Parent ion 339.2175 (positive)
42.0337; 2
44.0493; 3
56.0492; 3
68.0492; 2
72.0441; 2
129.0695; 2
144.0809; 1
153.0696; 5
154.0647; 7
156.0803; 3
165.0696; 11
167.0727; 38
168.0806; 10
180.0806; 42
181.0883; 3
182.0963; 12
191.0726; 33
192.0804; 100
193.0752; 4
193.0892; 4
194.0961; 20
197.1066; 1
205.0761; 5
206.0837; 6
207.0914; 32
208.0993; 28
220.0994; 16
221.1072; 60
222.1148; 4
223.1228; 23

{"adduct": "[M+H]+", "neutral_mass": "338.2107", "formula": "C20H26N4O", "fragments": "221.1072 C15H13N2+; 192.0804 C14H10N+; 180.0806 C13H10N+", "class": "Organoheterocyclic compounds > Quinolines and derivatives > Indoloquinolines", "name": "Lisuride", "smiles": "CCN(CC)C(=O)NC1C=C2c3cccc4[nH]cc(c34)CC2N(C)C1", "instrument": "Orbitrap ID-X", "collision_energy": "60% (normalized)"}
